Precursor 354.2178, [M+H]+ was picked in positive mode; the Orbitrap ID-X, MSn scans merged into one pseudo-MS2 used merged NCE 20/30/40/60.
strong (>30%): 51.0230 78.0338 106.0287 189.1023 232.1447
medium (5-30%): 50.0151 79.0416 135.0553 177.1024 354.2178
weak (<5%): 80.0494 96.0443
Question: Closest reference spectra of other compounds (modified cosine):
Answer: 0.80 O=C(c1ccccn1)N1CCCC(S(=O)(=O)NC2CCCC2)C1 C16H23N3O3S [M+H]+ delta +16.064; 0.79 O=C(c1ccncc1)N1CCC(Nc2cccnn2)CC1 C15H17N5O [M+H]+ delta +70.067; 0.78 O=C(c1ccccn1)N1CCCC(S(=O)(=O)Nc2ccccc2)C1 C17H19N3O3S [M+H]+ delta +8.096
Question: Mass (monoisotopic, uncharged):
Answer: 353.2103
Question: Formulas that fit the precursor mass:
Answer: C21H27N3O2 (+0.6 ppm), C14H27N9S (-1.4 ppm), C16H30F3N3S (-2.1 ppm), C16H28ClN7 (+3.0 ppm), C14H24FN9O (+4.9 ppm); 16 CHNOPSFCl formulas within 5 ppm
Question: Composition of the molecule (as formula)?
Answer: C21H27N3O2
Question: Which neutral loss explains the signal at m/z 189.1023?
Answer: C10H15NO
Question: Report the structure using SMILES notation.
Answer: C1CN(C(=O)c2ccncc2)CCC1NCCOc1cc(C)ccc1C
